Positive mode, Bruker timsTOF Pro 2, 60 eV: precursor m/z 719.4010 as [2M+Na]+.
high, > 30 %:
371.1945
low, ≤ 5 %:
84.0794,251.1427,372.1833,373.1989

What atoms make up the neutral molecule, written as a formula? C19H28N2O4. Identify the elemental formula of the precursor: C38H56N4NaO8+. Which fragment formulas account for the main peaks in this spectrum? 371.1945 C19H28N2NaO4+. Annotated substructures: amide, methoxy, pyridine. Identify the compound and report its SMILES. CCc1nc(OC)ccc1NC(=O)CC1CCC2(CCOCC2)CO1. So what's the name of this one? 2-{2,9-dioxaspiro[5.5]undecan-3-yl}-N-(2-ethyl-6-methoxypyridin-3-yl)acetamide.
